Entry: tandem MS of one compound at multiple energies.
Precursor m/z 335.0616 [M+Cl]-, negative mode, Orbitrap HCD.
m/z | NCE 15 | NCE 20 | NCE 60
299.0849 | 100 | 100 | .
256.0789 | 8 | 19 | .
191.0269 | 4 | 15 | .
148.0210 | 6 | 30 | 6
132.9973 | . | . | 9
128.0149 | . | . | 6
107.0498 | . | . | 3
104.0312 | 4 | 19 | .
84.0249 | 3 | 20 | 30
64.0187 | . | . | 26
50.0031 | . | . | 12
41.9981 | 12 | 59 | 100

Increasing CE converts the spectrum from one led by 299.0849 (C13H13F2N2O4-) to one led by 41.9981 (CNO-).
{"formula": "C13H14F2N2O4", "smiles": "NC(=O)C(F)(F)C1(O)CN(C(=O)OCc2ccccc2)C1"}
